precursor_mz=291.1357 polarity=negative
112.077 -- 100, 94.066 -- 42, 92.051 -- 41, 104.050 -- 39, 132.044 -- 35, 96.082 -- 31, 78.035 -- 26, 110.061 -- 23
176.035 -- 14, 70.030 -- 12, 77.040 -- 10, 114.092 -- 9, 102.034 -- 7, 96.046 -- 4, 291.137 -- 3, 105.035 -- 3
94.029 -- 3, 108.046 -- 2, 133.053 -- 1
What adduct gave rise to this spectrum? [M-H]-. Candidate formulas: C16H16N6 (-2.3 ppm), C15H20N2O4 (+2.3 ppm), C6H19F3N8S (+8.3 ppm); 23 CHNOPSFCl formulas within 10 ppm. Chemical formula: C15H20N2O4. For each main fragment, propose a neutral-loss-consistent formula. 112.077 C6H10NO-, 94.066 C6H8N-, 92.051 C6H6N-. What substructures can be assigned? carboxylic acid; alcohol; urea; benzene ring; piperidine. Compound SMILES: CC1CC(O)CN(C(=O)NCc2cccc(C(=O)O)c2)C1. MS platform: Bruker timsTOF Pro 2. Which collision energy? 40 eV. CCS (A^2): 168.0.
